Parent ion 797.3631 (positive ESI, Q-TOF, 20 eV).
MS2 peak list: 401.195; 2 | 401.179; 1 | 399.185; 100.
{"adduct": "[2M+H]+", "formula": "C21H26N4O2S"}
